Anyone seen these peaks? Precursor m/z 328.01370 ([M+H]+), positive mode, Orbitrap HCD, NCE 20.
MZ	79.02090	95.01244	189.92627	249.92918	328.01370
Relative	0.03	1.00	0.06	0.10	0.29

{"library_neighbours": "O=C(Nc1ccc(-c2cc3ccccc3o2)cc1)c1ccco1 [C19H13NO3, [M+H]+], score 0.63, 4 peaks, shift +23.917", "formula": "C14H11Cl2NO4", "class": "Phenol esters", "groups": "ester, amide, benzene ring, furan", "smiles": "CN(C(=O)C(Cl)Cl)c1ccc(OC(=O)c2ccco2)cc1", "name": "Diloxanide furoate"}
